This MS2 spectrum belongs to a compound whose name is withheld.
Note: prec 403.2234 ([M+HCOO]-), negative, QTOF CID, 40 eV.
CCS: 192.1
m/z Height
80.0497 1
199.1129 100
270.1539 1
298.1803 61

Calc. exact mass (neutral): 358.2256. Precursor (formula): C22H31N2O5-. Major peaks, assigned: 298.1803 C19H24NO2-; 199.1129 C14H15O-. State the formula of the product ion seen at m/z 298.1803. C19H24NO2-. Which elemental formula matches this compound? C21H30N2O3. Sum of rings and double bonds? 8. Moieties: amide, alcohol, benzene ring, piperidine. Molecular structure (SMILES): Cc1ccccc1C1(C(=O)N2CCCC(O)(CC(N)=O)C2)CCCCC1.
